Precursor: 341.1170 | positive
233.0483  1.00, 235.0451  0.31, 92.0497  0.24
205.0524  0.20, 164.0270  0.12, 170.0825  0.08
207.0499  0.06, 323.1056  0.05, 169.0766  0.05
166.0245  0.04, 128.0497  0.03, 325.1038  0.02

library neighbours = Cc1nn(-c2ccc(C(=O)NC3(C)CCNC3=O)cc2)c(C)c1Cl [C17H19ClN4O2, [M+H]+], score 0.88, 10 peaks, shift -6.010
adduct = [M+H]+
formula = C18H17ClN4O
groups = amide, benzene ring, pyridine, pyrazole, aryl chloride
smiles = Cc1ccc(NC(=O)c2ccc(-n3nc(C)c(Cl)c3C)cc2)nc1
instrument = Bruker timsTOF Pro 2
collision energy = 40 eV
ccs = 189.0
